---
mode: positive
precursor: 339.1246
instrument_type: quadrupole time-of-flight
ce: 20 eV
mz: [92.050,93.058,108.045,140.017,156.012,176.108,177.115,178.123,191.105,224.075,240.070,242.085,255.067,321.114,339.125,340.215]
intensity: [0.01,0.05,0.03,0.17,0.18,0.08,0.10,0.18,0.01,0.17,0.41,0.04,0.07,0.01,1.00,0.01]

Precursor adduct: [M+H]+
Neutral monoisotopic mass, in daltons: 338.1161
Formula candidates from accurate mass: C11H20F5N2O2P (-2.8 ppm), C13H18N6O3S (+3.6 ppm), C12H23ClF4N2S (-9.9 ppm); 74 CHNOPSFCl formulas within 10 ppm
From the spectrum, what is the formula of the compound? C13H18N6O3S
From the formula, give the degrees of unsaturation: 8
Identify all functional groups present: amide; sulfonamide; benzene ring
Structure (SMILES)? CC(C)CC(=O)Nc1ccc(S(=O)(=O)Nc2nnn(C)n2)cc1
